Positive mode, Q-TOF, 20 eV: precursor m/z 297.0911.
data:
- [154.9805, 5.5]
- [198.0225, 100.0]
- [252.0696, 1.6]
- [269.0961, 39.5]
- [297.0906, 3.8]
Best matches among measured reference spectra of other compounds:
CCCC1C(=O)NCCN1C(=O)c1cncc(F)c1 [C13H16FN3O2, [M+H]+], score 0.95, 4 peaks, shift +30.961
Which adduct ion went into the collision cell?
[M+H]+
Elemental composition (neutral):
C13H16N2O4S
Molecular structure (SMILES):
N1(C(=O)c2ccc(C(=O)O)s2)CCNC(=O)C1C(C)C
Any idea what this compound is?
5-[3-oxo-2-(propan-2-yl)piperazine-1-carbonyl]thiophene-2-carboxylic acid
